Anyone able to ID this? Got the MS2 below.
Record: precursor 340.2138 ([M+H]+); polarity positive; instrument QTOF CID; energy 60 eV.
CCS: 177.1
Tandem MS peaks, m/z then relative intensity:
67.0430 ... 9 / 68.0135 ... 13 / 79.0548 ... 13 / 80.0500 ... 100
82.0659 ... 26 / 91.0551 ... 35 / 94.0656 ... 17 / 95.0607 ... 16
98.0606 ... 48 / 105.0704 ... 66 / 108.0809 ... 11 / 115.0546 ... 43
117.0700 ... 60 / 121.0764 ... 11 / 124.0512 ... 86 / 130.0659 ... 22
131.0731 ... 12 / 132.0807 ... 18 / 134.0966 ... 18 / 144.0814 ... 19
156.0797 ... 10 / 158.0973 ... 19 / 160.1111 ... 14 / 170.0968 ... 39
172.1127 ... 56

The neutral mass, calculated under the [M+H]+ assumption, is 340.2138 - 1.0073 = 339.2065 Da.
Entry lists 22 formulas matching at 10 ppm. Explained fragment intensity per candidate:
C16H26FN5O2 -1.6 ppm, 94%
C19H25N5O +1.8 ppm, 100%
C17H30N3O2P -3.1 ppm, 94%
C16H29N5OS -8.1 ppm, 94%
C19H30FNOS +9.8 ppm, 79%
We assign C19H25N5O, which fits the MS/MS peaks best (+1.8 ppm; RDBE = 10).
Main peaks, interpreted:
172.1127 C12H14N+, loss of C7H12N4O
124.0512 C5H6N3O+, loss of C14H20N2
117.0700 C9H9+, loss of C10H17N5O
115.0546 C9H7+, loss of C10H19N5O
105.0704 C8H9+, loss of C11H17N5O
98.0606 C5H8NO+, loss of C14H18N4
80.0500 C5H6N+, loss of C14H20N4O
Annotation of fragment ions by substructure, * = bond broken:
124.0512 *C(=O)c1cn(CC)nn1
117.0700 *CCc1ccccc1C*
115.0546 *CCc1ccccc1C*
80.0500 *C1CCN(*)CC1
Everything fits 2-[1-(1-ethyl-1H-1,2,3-triazole-4-carbonyl)piperidin-4-yl]-1,2,3,4-tetrahydroisoquinoline, C19H25N5O, SMILES CCn1cc(C(=O)N2CCC(N3CCc4ccccc4C3)CC2)nn1.
